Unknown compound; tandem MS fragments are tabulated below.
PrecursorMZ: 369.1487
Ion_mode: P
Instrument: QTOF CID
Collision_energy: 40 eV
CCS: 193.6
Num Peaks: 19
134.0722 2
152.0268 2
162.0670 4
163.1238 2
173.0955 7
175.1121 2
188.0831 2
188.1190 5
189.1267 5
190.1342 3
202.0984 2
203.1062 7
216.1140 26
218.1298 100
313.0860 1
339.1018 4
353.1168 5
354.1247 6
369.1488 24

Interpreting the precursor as [M+H]+ gives M = 369.1487 - 1.0073, i.e. 368.1414 Da.
Accurate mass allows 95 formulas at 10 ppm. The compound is C20H21ClN4O (+2.8 ppm, 12 rings plus double bonds).
Can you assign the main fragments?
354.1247 C19H19ClN4O+, loss of a methyl radical (CH3)
353.1168 C19H18ClN4O+, loss of CH4
339.1018 C18H16ClN4O+, loss of C2H6
216.1140 C12H14N3O+, loss of C8H8ClN
190.1342 C11H16N3+, loss of C9H6ClNO
188.1190 C11H14N3+, loss of C9H8ClNO
162.0670 C8H8N3O+, loss of C12H14ClN
Cleaved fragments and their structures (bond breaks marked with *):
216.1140 *C(=O)c1cnc2c(c1)c(C(C)(C)C)nn2C
190.1342 *c1cnc2c(c1)c(C(C)(C)C)nn2C
188.1190 *c1cnc2c(c1)c(C(C)(C)C)nn2C
162.0670 *C(=O)c1cnc2c(c1)c(*)nn2C
Assigned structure Cn1nc(C(C)(C)C)c2cc(C(=O)N3CCc4cc(Cl)ccc43)cnc21; molecular formula C20H21ClN4O.
